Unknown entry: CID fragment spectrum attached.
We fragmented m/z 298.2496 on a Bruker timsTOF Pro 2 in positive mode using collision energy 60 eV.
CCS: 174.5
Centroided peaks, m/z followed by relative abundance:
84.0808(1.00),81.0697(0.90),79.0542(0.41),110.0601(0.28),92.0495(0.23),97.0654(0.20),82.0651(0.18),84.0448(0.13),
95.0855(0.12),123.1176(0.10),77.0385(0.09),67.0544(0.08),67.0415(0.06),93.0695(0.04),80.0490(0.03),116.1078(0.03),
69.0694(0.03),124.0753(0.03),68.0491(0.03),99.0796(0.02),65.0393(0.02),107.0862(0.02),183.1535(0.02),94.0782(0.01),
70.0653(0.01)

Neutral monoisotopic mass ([M+H]+): 298.2496 - 1.0073 = 297.2423 Da
A 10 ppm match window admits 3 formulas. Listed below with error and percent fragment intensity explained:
C16H31N3O2 +2.3 ppm, 92%
C9H28FN9O +7.5 ppm, 2%
C11H29F2N7 -9.8 ppm, 2%
Given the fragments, C16H31N3O2 is the most plausible formula (+2.3 ppm; RDBE 3).
The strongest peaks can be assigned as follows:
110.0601 C6H8NO+, loss of C10H24N2O
97.0654 C6H9O+, loss of C10H23N3O
95.0855 C7H11+, loss of C9H21N3O2
92.0495 C6H6N+, loss of C10H26N2O2
84.0808 C5H10N+, loss of C11H22N2O2; tetrahydropyridinium (piperidine type)
84.0448 C4H6NO+, loss of C12H26N2O
82.0651 C5H8N+, loss of C11H24N2O2
81.0697 C6H9+, loss of C10H23N3O2
79.0542 C6H7+, loss of C10H25N3O2
Cleaved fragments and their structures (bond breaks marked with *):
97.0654 *CCC1CCCO1
These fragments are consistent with 3-[2-(oxolan-2-yl)ethyl]-1-(2,2,6,6-tetramethylpiperidin-4-yl)urea, C16H31N3O2 (O1CCCC1CCNC(=O)NC1CC(C)(C)NC(C)(C)C1).
